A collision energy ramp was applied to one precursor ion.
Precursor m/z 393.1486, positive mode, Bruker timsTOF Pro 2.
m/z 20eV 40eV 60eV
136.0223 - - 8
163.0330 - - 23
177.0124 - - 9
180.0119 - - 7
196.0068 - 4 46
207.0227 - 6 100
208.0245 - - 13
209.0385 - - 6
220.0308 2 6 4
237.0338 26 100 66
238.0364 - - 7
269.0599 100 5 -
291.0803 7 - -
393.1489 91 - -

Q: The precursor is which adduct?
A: [M+H]+
Q: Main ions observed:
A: 163.0330 C8H7N2S+
Q: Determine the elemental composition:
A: C19H24N2O5S
Q: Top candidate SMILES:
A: COCc1nc(OC)c2c(C)c(C(=O)OC3C4CCOC4C3(C)C)sc2n1
